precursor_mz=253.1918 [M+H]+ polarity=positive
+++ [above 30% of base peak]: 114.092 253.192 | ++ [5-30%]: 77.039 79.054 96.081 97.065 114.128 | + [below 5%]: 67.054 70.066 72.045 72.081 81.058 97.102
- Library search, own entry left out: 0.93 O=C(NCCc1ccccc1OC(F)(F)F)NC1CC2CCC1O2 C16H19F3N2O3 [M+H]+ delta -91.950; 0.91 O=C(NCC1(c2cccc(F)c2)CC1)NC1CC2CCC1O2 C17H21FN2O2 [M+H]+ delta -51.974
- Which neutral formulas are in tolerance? C7H24N8S (+0.2 ppm), C11H25FN2O3 (-1.6 ppm), C14H24N2O2 (+3.0 ppm), C9H25ClN6 (+6.3 ppm), C7H21FN8O (+9.1 ppm)
- Composition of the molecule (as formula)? C14H24N2O2
- Main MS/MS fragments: 114.128 C7H16N+, 114.092 C6H12NO+, 97.065 C6H9O+, 96.081 C6H10N+, 79.054 C6H7+, 77.039 C6H5+
- Groups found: urea
- What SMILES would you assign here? CCCC1(CNC(=O)NC2CC3CCC2O3)CC1
- Which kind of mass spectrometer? Bruker timsTOF Pro 2
- Collision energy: stepped 20/40/60 eV
- Collision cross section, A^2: 159.6
